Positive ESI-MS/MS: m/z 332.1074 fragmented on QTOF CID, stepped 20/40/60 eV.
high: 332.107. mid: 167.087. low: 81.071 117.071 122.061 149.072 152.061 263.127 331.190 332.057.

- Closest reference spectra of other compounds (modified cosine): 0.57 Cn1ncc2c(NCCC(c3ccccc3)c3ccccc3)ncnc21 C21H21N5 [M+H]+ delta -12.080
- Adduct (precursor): [M+Na]+
- Candidate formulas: C16H17F2NO3 (+1.7 ppm), C10H18F2N5O2P (+5.1 ppm), C11H17F6NO2 (+5.9 ppm), C10H20ClN5O4 (-7.1 ppm); 33 CHNOPSFCl formulas within 10 ppm
- From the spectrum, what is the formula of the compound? C16H17F2NO3
- What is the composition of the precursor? C16H17F2NNaO3+
- Molecular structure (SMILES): Cc1ccoc1C(=O)NCC(CO)Cc1ccc(F)c(F)c1
